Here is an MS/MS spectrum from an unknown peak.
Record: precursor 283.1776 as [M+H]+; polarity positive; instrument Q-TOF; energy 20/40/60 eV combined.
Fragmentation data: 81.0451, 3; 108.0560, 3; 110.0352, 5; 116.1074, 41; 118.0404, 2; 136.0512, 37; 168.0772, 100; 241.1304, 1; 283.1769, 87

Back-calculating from [M+H]+, 283.1776 - 1.0073 yields a neutral mass of 282.1703 Da.
Filtering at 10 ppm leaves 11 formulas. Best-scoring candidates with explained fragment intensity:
C11H27N2O4P -1.8 ppm, 98%
C12H27ClN2O3 -2.5 ppm, 98%
C13H22N4O3 +4.0 ppm, 99%
C11H24F2N4S +4.8 ppm, 74%
C8H23ClN8O +7.0 ppm, 74%
Rather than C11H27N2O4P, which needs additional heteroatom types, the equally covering C13H22N4O3 is selected (+4.0 ppm, RDBE 5).
Formulas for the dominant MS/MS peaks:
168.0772 C7H10N3O2+, loss of C6H13NO
136.0512 C6H6N3O+, loss of C7H17NO2
116.1074 C6H14NO+, loss of C7H9N3O2
110.0352 C4H4N3O+, loss of C9H19NO2
81.0451 C4H5N2+, loss of C9H18N2O3
Substructure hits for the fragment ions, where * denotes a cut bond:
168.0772 *C(=O)Nc1ccn(CCOC)n1
136.0512 *CCn1ccc(NC(*)=O)n1
116.1074 *N1CC(OC(C)C)C1
110.0352 *C(=O)Nc1ccn(*)n1
Solution: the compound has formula C13H22N4O3 and SMILES N1(C(=O)Nc2ccn(CCOC)n2)CC(OC(C)C)C1.
